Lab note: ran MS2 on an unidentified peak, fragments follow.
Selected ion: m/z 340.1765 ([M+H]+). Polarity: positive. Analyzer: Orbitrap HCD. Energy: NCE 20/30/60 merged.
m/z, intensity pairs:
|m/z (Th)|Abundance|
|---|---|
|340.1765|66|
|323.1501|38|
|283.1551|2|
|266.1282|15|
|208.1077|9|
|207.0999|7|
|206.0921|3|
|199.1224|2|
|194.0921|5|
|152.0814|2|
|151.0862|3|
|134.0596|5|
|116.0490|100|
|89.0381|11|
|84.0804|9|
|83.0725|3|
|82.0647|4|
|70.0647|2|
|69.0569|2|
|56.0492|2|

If [M+H]+ is correct, the neutral compound is 340.1765 - 1.0073 = 339.1692 Da.
Searched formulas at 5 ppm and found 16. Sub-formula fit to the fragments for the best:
C18H29NOS2 +0.5 ppm, 80%
C18H21N5O2 -0.9 ppm, 100%
C13H22ClN9 +1.6 ppm, 62%
C15H22FN5O3 -4.3 ppm, 75%
Result: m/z 266.1282 explained (C16H16N3O+, C18H21N5O2); not explained (C18H29NOS2).
Looks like C18H21N5O2 is the answer: fragments fit, -0.9 ppm, RDBE 11.
Which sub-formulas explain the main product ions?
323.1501 C18H19N4O2+, loss of ammonia (H3N)
266.1282 C16H16N3O+, loss of C2H6N2O
208.1077 C10H14N3O2+, loss of C8H8N2
207.0999 C10H13N3O2+, loss of C8H9N2
116.0490 C8H6N+, loss of C10H16N4O2
89.0381 C7H5+, loss of C11H17N5O2
84.0804 C5H10N+, loss of C13H12N4O2; tetrahydropyridinium (piperidine type)
Fragmentation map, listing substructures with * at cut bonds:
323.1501 *C1CCCN(c2cc(=O)n(C)c(=O)n2Cc2ccccc2C#N)C1
208.1077 *C1CCCN(c2cc(=O)n(C)c(=O)n2*)C1
207.0999 *C1CCCN(c2cc(=O)n(C)c(=O)n2*)C1
116.0490 *Cc1ccccc1C#N
Compound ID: Alogliptin; molecular formula C18H21N5O2; SMILES C(c1ccccc1C#N)n1c(N2CCCC(N)C2)cc(=O)n(C)c1=O
